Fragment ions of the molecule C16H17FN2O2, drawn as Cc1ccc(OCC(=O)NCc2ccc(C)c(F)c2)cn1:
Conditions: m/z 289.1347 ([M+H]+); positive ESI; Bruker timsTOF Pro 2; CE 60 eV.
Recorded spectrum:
<masses>110.060 123.061 82.066 103.055 94.029 77.039 80.050 92.050</masses>
<heights>100 28 9 9 8 6 5 3</heights>
CCS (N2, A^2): 163.6
